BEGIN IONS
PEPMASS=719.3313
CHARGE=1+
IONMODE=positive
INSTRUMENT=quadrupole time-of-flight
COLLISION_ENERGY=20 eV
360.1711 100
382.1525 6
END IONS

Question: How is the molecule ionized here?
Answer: [2M+H]+
Question: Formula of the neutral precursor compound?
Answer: C22H21N3O2
Question: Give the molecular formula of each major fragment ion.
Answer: 360.1711 C22H22N3O2+
